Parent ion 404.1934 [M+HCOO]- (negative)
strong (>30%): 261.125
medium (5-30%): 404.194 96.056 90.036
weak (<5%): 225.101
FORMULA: C18H25N5O3
FRAGMENTS: 261.125 C14H17N2O3-; 96.056 C4H6N3-; 90.036 C6H4N-
SMILES: CC(C)Oc1ccc(C(=O)N2CCCC(O)(Cc3nncn3C)C2)cn1
INSTRUMENT: Bruker timsTOF Pro 2
COLLISION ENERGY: stepped 20/40/60 eV
CCS: 198.0
